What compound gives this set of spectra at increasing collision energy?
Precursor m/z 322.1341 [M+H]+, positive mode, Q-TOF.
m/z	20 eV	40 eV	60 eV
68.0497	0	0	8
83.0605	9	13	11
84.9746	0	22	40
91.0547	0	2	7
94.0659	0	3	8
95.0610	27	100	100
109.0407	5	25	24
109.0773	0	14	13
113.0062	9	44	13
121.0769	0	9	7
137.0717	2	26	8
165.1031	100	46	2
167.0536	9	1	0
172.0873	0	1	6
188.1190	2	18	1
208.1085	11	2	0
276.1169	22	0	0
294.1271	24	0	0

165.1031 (C9H13N2O+) is most intense at low collision energy but is overtaken by 95.0610 (C5H7N2+) at high collision energy.
FORMULA	C14H19N5O2S
SMILES	CCc1nnsc1C(=O)NC1CCCOC1c1cnn(C)c1
